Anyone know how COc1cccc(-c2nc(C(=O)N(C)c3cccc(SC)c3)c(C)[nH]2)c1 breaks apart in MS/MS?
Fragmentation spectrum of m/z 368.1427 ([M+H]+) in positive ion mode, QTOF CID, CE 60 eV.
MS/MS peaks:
[77.039,7] = C6H5+
[117.058,11] = C8H7N+
[119.049,11] = C8H7O+
[133.065,19]
[134.060,30] = C8H8NO+
[144.069,22] = C9H8N2+
[145.053,8]
[146.061,21]
[160.076,100]
[172.064,29] = C10H8N2O+
[174.055,36]
[187.087,6] = C11H11N2O+
[200.058,32] = C11H8N2O2+
[215.082,41] = C12H11N2O2+
Collision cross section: 187.5
